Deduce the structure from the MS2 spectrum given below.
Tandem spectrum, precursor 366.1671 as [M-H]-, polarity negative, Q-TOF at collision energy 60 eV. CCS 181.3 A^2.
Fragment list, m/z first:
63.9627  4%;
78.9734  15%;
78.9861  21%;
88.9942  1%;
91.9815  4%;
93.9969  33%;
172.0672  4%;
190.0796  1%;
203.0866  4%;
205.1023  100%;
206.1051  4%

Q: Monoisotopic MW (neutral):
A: 367.1741
Q: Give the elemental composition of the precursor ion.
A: C15H26F2N3O3S-
Q: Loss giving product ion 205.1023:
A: C7H9F2NO
Q: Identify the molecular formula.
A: C15H27F2N3O3S
Q: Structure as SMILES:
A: CS(=O)(=O)NCCC1CCCCN1C(=O)NC1CCC(F)(F)CC1
